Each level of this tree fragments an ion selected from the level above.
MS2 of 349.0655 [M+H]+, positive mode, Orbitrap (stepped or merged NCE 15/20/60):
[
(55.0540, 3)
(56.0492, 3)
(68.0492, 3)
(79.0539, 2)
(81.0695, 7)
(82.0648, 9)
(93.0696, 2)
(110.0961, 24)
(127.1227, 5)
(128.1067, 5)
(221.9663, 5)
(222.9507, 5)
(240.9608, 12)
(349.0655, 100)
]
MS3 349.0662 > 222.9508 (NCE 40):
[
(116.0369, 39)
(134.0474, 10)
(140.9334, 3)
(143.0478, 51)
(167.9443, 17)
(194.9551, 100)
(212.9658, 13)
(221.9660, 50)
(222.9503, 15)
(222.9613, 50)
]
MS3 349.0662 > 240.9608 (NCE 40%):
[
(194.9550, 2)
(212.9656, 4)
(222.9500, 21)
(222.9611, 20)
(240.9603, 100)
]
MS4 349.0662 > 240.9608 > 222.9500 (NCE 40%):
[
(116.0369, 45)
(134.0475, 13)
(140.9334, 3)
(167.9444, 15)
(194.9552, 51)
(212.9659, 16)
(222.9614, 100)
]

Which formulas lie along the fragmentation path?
C15H18BrN4O+ -(C7H14N2)-> C8H4BrN2O+
Formula	C15H17BrN4O
Class	Benzenoids > Benzene and substituted derivatives > Benzoic acids and derivatives
Smiles	O=C(NC1CN2CCC1CC2)c1cc(Br)cc2[nH]cnc12
